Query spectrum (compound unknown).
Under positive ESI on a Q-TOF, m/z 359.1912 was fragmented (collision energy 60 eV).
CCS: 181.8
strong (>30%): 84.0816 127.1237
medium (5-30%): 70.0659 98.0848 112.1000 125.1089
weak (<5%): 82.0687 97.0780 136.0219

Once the [M+H]+ adduct is accounted for, M = 359.1912 - 1.0073 = 358.1839 Da.
Of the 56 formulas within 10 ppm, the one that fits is C19H26N4OS (+3.3 ppm, RDBE 9).
Given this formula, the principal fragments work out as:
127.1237 C7H15N2+, loss of C12H12N2OS
112.1000 C6H12N2+, loss of C13H15N2OS
98.0848 C5H10N2+, loss of C14H17N2OS
84.0816 C5H10N+, loss of C14H17N3OS
70.0659 C4H8N+, loss of C15H19N3OS; pyrrolinium (proline/pyrrolidine immonium)
Cleaved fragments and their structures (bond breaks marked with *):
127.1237 *C(C)N1CCN(C)CC1
98.0848 *N1CCN(C)CC1
84.0816 *CCN(C)CC*
Identified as CC(C(=O)N1CCCC1c1nc2ccccc2s1)N1CCN(C)CC1 (molecular formula C19H26N4OS).
